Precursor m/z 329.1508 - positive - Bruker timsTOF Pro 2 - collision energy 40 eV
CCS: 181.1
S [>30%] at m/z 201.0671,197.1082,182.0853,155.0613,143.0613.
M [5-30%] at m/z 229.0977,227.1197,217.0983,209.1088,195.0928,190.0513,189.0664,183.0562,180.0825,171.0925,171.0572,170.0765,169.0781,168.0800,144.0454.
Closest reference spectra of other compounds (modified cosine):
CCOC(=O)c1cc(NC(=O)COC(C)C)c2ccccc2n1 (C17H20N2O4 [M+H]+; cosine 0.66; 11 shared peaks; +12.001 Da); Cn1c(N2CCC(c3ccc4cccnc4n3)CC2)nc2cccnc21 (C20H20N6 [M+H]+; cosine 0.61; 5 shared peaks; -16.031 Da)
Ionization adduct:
[M+H]+
Candidate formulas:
C16H25FN2S2 (-2.4 ppm), C18H20N2O4 (+3.7 ppm), C15H21F5O2 (-8.1 ppm); 50 CHNOPSFCl formulas within 10 ppm
Which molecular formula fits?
C18H20N2O4
Predicted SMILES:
CCOC(=O)c1cc(NC(=O)COCC2CC2)c2ccccc2n1
Name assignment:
ethyl 4-[2-(cyclopropylmethoxy)acetamido]quinoline-2-carboxylate
